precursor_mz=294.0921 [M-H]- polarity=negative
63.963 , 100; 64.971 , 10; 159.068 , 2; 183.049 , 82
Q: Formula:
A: C13H17N3O3S
Q: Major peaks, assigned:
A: 183.049 C9H11O2S-, 64.971 HO2S-, 63.963 O2S-
Q: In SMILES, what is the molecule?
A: CCn1c(O)nnc1S(=O)(=O)CCCc1ccccc1
Q: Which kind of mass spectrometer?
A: Bruker timsTOF Pro 2
Q: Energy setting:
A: 40 eV
Q: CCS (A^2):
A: 168.4
